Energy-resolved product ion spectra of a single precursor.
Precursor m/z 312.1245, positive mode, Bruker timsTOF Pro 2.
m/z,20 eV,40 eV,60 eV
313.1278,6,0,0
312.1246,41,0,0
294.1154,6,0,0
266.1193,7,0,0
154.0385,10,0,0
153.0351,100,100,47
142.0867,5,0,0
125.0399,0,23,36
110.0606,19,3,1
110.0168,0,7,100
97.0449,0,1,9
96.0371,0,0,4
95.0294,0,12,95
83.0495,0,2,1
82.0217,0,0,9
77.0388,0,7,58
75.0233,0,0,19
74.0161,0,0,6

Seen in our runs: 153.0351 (C8H6FO2+) tops the low-energy scan, 110.0168 (C6H3FO+) tops the high-energy scan.
Adduct: [M+H]+
Fragments: 153.0351 C8H6FO2+; 125.0399 C7H6FO+; 110.0606 C6H8NO+; 110.0168 C6H3FO+; 95.0294 C6H4F+; 77.0388 C6H5+; 75.0233 C6H3+
Formula: C15H18FNO5
Smiles: COCC1(C(=O)O)CCN(C(=O)c2cccc(OC)c2F)C1
